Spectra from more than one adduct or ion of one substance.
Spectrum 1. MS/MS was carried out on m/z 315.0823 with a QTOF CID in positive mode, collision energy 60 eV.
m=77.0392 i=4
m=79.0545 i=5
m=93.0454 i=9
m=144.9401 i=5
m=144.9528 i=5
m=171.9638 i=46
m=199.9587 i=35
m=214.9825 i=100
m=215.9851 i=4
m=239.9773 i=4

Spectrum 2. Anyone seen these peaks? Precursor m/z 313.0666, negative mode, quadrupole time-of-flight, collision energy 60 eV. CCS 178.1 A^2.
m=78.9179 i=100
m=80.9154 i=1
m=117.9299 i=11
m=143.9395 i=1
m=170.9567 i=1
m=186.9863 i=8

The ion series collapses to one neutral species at 314.0750 from 315.0823 as [M+H]+, 314.0739 from 313.0666 as [M-H]-.
1. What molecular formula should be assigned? C12H19BrN4O
2. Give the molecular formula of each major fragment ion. from the [M-H]- precursor, 186.9863 C6H8BrN2-; 78.9179 Br-
3. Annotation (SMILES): CC(C)c1n[nH]c(C(=O)N(C)C2CCNC2)c1Br
4. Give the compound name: 4-bromo-N-methyl-3-(propan-2-yl)-N-(pyrrolidin-3-yl)-1H-pyrazole-5-carboxamide
